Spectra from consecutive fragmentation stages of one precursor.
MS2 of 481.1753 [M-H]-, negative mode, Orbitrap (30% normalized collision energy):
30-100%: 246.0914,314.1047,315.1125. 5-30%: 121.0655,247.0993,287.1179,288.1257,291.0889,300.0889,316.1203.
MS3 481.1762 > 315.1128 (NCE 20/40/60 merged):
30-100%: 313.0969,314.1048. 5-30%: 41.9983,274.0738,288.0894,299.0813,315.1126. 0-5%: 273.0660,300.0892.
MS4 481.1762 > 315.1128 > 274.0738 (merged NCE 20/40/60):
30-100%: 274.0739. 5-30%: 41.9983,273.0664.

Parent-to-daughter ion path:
C29H25N2O5- -(C9H10O3)-> C20H15N2O2- -(C3H5)-> C17H10N2O2-
What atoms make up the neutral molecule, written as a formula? C29H26N2O5. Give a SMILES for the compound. Cc1noc(-c2ccc(-c3ccc(C4(C(=O)O)CC4)cc3)cc2)c1NC(=O)OC(C)c1ccccc1.
